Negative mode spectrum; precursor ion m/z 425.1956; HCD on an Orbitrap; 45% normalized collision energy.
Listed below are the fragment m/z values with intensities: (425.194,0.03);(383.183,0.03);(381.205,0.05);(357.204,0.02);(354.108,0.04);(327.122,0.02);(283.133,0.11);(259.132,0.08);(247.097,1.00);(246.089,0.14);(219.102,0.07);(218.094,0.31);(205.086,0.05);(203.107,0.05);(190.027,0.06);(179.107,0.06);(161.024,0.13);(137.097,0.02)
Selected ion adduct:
[M-H]-
Top-ranked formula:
C25H30O6
Canonical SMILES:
CCCCCc1cc2cc(O)cc(Oc3c(O)cc(O)cc3CCCCC)c2c(=O)o1
